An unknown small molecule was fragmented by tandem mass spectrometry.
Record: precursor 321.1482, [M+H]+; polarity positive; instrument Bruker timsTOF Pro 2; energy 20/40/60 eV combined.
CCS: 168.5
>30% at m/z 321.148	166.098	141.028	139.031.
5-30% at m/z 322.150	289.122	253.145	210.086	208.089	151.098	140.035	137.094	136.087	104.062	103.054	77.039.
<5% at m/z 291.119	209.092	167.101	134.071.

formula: C16H21ClN4O
smiles: COCc1nc2n(n1)CCCC2NCc1ccc(C)c(Cl)c1
